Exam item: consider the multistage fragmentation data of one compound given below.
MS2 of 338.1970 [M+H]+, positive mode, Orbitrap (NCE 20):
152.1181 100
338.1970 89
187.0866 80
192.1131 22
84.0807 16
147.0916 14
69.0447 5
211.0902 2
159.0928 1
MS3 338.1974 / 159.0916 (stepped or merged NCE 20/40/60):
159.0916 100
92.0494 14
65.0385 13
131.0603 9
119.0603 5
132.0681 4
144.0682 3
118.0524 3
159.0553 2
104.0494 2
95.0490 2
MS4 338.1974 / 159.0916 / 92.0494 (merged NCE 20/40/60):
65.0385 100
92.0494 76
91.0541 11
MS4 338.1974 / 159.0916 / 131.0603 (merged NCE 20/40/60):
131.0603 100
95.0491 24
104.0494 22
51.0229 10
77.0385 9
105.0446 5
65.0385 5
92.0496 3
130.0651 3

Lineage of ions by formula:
C19H24N5O+, minus C9H13N3O gives C10H11N2+, minus C4H5N gives C6H6N+
C19H24N5O+, minus C9H13N3O gives C10H11N2+, minus C2H4 gives C8H7N2+
1. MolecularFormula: C19H23N5O
2. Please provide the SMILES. CCc1nc2ccccc2n1CC(=O)N1CCCCC1c1ncc[nH]1
